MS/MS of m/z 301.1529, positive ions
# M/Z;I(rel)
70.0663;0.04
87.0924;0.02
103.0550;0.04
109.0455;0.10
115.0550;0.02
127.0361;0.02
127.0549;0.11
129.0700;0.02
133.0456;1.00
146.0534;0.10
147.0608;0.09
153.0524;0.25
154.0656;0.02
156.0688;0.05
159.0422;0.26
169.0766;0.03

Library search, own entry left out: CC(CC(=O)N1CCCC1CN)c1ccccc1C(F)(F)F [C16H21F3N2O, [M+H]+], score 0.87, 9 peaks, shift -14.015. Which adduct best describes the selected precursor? [M+H]+. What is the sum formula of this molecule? C15H19F3N2O. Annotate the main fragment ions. 159.0422 C8H6F3+; 147.0608 C10H8F+; 70.0663 C4H8N+. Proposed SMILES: FC(F)(F)c1ccccc1C(C)CC(=O)N1CCC(N)C1. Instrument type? Bruker timsTOF Pro 2. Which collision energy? 60 eV. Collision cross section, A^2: 161.7.
